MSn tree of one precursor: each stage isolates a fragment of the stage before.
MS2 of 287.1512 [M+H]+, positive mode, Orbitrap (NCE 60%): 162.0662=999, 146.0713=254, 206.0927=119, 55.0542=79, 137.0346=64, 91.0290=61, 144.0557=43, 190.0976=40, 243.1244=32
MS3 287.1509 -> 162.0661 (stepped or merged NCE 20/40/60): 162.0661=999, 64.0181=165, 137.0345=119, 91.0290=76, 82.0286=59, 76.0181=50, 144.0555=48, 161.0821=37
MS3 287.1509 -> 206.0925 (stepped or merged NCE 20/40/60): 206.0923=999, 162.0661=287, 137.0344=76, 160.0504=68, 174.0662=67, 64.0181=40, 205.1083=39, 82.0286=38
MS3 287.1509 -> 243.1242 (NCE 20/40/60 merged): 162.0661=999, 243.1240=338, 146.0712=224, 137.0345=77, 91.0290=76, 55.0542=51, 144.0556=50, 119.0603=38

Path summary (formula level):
C15H19N4O2+ -(C2H4O)-> C13H15N4O+
Question: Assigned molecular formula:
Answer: C15H18N4O2
Question: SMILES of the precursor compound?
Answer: CC1(c2nc(-c3ccnc(N4CCOCC4)c3)no2)CC1
